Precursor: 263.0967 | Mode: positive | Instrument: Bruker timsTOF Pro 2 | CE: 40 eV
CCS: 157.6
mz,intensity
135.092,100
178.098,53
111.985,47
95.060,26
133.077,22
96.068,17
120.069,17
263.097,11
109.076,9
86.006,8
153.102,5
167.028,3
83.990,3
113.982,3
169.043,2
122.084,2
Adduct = [M+H]+
Formula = C12H14N4OS
Precursor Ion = C12H15N4OS+
Smiles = Cc1cn2c(n1)CCC(NC(=O)c1cscn1)C2
Name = N-{2-methyl-5H,6H,7H,8H-imidazo[1,2-a]pyridin-6-yl}-1,3-thiazole-4-carboxamide
